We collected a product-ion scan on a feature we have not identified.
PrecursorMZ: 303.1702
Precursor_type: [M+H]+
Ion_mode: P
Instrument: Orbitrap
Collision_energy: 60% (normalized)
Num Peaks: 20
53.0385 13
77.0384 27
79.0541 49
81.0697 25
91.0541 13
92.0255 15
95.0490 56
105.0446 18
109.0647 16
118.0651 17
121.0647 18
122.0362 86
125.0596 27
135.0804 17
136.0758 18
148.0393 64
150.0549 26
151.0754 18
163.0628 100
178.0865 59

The [M+H]+ assignment implies a neutral mass of 303.1702 - 1.0073 = 302.1629 Da.
13 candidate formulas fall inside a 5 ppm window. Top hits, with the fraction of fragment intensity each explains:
C17H22N2O3 -0.4 ppm, 100%
C12H23ClN6O +2.4 ppm, 78%
C11H23N6O2P +3.0 ppm, 91%
C10H19FN8O2 +4.7 ppm, 91%
Formula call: C17H22N2O3 | -0.4 ppm | RDBE 8
Fragments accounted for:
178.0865 C10H12NO2+, loss of C7H11NO
163.0628 C9H9NO2+, loss of C8H14NO
122.0362 C7H6O2+, loss of C10H17N2O
95.0490 C6H7O+, loss of C11H16N2O2
79.0541 C6H7+, loss of C11H16N2O3
Each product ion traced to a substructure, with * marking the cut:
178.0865 *N=C(C)c1ccc(OC)cc1OC
79.0541 *C1CC12CCC2
Structure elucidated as COc1ccc(C(C)=NNC(=O)C2CC23CCC3)c(OC)c1; its formula is C17H22N2O3.
